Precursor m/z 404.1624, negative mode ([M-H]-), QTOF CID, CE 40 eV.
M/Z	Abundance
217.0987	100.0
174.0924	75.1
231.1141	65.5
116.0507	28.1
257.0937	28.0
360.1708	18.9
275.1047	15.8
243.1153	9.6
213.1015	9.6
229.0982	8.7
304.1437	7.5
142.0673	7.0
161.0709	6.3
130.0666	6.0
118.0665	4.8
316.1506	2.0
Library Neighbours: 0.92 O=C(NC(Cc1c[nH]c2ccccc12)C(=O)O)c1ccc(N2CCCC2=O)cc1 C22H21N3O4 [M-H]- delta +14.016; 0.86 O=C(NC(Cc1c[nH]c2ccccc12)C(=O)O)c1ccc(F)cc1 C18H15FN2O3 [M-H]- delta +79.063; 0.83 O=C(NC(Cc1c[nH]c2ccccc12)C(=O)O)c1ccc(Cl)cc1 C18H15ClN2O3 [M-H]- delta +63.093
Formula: C23H23N3O4
Fragments: 231.1141 C13H15N2O2-; 217.0987 C12H13N2O2-; 174.0924 C11H12NO-
Groups: carboxylic acid, amide, lactam, benzene ring, indole
Smiles: c1ccc2c(CC(NC(=O)c3ccc(N4CCCCC4=O)cc3)C(=O)O)c[nH]c2c1
